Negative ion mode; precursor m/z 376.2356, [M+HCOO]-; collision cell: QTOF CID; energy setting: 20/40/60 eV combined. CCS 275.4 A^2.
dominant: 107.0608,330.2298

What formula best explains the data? C18H29N5O. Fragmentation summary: 330.2298 C18H28N5O-; 107.0608 C6H7N2-. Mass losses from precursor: CH2O2 (formic acid from the adduct) to 330.2298. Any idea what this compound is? 3-{1'-methyl-[1,4'-bipiperidin]-4-yl}-1-(6-methylpyridin-3-yl)urea. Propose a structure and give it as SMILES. Cc1ccc(NC(=O)NC2CCN(C3CCN(C)CC3)CC2)cn1.
